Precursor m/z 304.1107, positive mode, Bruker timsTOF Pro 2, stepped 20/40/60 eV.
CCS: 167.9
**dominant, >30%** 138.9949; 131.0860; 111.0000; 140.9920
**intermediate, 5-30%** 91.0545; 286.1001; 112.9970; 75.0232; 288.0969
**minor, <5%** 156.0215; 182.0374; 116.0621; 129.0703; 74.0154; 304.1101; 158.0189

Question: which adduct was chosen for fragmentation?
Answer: [M+H]+
Question: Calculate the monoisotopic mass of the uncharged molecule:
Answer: 303.1026
Question: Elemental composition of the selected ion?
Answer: C17H19ClNO2+
Question: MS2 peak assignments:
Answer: 286.1001 C17H17ClNO+, 138.9949 C7H4ClO+, 131.0860 C10H11+, 111.0000 C6H4Cl+, 91.0545 C7H7+
Question: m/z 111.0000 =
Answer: C6H4Cl+
Question: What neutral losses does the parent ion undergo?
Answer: H2O (water) to 286.1001
Question: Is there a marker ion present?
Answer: 91.0545 = benzyl/tropylium
Question: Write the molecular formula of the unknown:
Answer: C17H18ClNO2
Question: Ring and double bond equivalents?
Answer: 9
Question: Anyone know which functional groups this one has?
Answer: amide, alcohol, benzene ring, aryl chloride
Question: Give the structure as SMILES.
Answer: CC(NC(=O)c1ccccc1Cl)C(O)Cc1ccccc1
